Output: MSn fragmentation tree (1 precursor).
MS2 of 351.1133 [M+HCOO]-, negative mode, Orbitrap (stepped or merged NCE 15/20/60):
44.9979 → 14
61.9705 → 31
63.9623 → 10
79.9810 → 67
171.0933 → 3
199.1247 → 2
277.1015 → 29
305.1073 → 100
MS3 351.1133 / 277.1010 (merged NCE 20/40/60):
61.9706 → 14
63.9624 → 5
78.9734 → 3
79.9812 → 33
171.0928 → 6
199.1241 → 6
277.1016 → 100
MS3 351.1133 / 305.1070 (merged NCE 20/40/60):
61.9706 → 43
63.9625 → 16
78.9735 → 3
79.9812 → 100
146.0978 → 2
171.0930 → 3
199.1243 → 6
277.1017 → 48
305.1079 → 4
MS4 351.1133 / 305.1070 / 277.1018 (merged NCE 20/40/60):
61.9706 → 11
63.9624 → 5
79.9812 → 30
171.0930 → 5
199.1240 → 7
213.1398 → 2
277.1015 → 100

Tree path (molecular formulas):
C15H19N4O4S-, minus CH2O2 gives C14H17N4O2S-, minus N2 gives C14H17N2O2S-
So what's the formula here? C14H18N4O2S. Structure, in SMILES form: NS(=O)(=O)CCc1cn(-c2cccc3c2CCCC3)nn1.
